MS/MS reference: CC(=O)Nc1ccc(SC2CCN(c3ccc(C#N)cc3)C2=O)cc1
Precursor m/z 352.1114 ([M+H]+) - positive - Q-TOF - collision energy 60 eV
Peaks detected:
#m/z;intensity;label
185.0717;100;C11H9N2O+
125.0300;33;C6H7NS+
157.0774;32;C10H9N2+
129.0460;31;C8H5N2+
131.0611;29;C8H7N2+
93.0582;22;C6H7N+
144.0327;19;C8H4N2O+
102.0345;12;C7H4N+
124.0228;9;C6H6NS+
142.0537;8;C9H6N2+
118.0537;8;C7H6N2+
247.0338;8;C15H7N2S+
CCS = 192.0
